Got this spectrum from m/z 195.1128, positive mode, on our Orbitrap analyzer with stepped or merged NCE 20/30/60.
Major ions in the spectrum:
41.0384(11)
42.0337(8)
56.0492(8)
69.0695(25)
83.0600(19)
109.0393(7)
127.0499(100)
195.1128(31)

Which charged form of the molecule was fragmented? [M+H]+
What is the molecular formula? C10H14N2O2
Compound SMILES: Cc1c(C(=O)O)cnn1C1CCCC1
